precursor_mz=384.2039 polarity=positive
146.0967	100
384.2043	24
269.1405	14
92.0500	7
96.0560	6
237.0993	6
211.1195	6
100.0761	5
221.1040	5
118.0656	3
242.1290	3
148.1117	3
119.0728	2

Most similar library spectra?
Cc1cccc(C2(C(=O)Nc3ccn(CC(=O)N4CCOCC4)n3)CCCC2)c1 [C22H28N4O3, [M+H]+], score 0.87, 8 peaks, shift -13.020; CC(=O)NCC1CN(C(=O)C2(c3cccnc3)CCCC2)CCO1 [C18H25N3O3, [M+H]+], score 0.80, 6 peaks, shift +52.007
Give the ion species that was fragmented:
[M+H]+
Exact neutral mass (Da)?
383.1957
Candidate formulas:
C20H25N5O3 (+2.3 ppm), C14H27F2N5O5 (-3.7 ppm), C12H29N7O5S (+4.0 ppm), C12H26FN7O6 (+9.8 ppm); 54 CHNOPSFCl formulas within 10 ppm
Neutral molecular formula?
C20H25N5O3
Identify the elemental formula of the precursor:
C20H26N5O3+
Sum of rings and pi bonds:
11
Structure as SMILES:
O=C(Cn1ccc(NC(=O)C2(c3cccnc3)CCCC2)n1)N1CCOCC1
Instrument:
Bruker timsTOF Pro 2
CE:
40 eV
Collision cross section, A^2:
189.1
